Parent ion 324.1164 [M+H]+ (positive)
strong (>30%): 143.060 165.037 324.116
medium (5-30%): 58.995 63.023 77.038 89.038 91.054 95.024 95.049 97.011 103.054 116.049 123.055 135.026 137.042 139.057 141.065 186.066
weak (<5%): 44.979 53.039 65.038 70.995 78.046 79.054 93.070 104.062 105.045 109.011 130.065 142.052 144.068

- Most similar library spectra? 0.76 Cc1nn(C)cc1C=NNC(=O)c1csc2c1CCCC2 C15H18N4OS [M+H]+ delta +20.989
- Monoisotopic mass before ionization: 323.1092
- Proposed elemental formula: C18H17N3OS
- Main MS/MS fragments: 186.066 C10H8N3O+, 165.037 C9H9OS+, 143.060 C9H7N2+, 137.042 C8H9S+, 135.026 C8H7S+, 116.049 C8H6N+, 97.011 C5H5S+, 77.038 C6H5+
- Structure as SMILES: c1(C(=O)NN=Cc2c[nH]c3ccccc23)csc2c1CCCC2
- Instrument: Orbitrap ID-X, MSn scans merged into one pseudo-MS2
- Which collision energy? merged NCE 20/30/40/60
